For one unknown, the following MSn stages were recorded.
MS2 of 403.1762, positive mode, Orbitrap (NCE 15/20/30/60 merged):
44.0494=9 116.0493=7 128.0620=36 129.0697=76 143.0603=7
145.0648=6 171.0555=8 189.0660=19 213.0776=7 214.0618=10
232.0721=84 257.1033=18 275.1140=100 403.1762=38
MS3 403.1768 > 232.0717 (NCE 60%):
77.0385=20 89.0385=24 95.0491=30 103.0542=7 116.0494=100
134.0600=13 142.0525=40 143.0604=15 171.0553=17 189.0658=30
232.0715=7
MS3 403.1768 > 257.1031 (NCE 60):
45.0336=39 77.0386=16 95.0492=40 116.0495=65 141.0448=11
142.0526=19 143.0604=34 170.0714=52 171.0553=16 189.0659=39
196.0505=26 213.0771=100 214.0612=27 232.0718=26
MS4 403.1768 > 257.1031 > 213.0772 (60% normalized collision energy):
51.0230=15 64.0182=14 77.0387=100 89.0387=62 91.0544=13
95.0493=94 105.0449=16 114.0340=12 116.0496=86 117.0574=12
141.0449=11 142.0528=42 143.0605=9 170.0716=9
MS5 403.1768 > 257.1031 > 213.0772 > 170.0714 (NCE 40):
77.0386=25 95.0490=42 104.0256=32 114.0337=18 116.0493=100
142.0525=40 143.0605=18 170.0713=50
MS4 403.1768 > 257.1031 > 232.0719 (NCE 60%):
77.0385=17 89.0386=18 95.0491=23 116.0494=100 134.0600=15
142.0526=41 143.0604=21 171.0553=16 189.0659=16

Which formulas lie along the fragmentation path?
C23H23N4O3+ -(C12H13N)-> C11H10N3O3+
C23H23N4O3+ -(C10H10O)-> C13H13N4O2+ -(C2H4O)-> C11H9N4O+ -(CHNO)-> C10H8N3+
{"adduct": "[M+H]+", "formula": "C23H22N4O3", "smiles": "c12ccccc1C1(CC2)CN(C(=O)c2cc(C(N)=O)n(-c3ccccc3)n2)CCO1"}
